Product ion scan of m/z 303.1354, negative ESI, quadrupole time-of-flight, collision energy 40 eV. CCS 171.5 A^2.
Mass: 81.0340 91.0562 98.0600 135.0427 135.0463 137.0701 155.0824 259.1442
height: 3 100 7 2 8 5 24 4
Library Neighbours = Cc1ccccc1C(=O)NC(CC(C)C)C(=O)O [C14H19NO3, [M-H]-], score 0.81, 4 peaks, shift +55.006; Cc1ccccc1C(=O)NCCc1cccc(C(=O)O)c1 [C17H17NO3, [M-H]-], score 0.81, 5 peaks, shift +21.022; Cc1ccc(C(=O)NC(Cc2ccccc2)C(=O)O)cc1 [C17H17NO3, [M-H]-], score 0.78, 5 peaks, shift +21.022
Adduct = [M-H]-
Neutral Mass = 304.1423
Candidate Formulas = C16H20N2O4 (+1.2 ppm), C14H17FN6O (-6.9 ppm), C16H20F4O (-7.7 ppm); 29 CHNOPSFCl formulas within 10 ppm
Formula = C16H20N2O4
Fragments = 259.1442 C15H19N2O2-, 155.0824 C7H11N2O2-, 137.0701 C7H9N2O-, 135.0463 C8H7O2-, 98.0600 C5H8NO-, 91.0562 C7H7-, 81.0340 C5H5O-
Rdbe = 8
Groups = carboxylic acid; amide; lactam; benzene ring
Smiles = O=C(CN1CCCCC1=O)NCCc1ccc(C(=O)O)cc1
